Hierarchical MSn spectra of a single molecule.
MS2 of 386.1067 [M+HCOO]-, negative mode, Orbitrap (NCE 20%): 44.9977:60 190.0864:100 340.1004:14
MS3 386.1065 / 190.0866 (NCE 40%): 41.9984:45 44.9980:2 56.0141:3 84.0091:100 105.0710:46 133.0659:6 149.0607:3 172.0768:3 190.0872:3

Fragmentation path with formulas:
C20H20NO5S-, minus C9H8O3S gives C11H12NO2-
FORMULA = C19H19NO3S
SMILES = Cc1ccc(C(=O)NCC(O)c2cc(-c3ccco3)cs2)c(C)c1
